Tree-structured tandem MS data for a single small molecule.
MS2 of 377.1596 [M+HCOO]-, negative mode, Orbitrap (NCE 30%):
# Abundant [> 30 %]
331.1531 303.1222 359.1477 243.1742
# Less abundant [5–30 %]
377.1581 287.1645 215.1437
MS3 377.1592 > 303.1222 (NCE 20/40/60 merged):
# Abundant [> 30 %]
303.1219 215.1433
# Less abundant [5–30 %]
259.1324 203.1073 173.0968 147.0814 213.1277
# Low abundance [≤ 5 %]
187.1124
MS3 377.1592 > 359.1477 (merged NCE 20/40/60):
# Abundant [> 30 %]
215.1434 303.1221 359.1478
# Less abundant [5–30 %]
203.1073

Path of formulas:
C20H25O7- -(C3H6O2)-> C17H19O5-
C20H25O7- -(H2O)-> C20H23O6-
Q: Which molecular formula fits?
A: C19H24O5
Q: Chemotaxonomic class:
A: Lipids and lipid-like molecules > Prenol lipids > Diterpenoids
Q: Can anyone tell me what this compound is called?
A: Gibberellin A61
Q: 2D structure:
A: C=C1CC23CC1CCC2C12OC(=O)C(C)(CCC1O)C2C3C(=O)O
